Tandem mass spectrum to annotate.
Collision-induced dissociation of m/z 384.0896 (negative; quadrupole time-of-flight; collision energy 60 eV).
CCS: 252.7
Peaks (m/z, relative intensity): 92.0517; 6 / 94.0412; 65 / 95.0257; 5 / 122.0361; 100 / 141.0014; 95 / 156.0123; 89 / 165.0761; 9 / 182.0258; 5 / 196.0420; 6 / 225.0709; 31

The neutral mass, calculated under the [M+Cl]- assumption, is 384.0896 - 34.9694 = 349.1202 Da.
Accurate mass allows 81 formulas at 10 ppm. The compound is C15H19N5O3S (-1.9 ppm, 9 rings plus double bonds).
Annotated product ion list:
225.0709 C10H13N2O2S-, loss of C5H6ClN3O
156.0123 C6H6NO2S-, loss of C9H13ClN4O
141.0014 C6H5O2S-, loss of C9H14ClN5O
122.0361 C5H4N3O-, loss of C10H15ClN2O2S
94.0412 C4H4N3-, loss of C11H15ClN2O3S
92.0517 C6H6N-, loss of C9H13ClN4O3S
Pieces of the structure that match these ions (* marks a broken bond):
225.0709 *N1CCN(S(=O)(=O)c2ccccc2)CC1
156.0123 *N(*)S(=O)(=O)c1ccccc1
141.0014 *S(=O)(=O)c1ccccc1
122.0361 *C(=O)CCc1nnc[nH]1
Which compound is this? 1-[4-(benzenesulfonyl)piperazin-1-yl]-3-(4H-1,2,4-triazol-3-yl)propan-1-one, C15H19N5O3S, SMILES O=C(CCc1nnc[nH]1)N1CCN(S(=O)(=O)c2ccccc2)CC1.
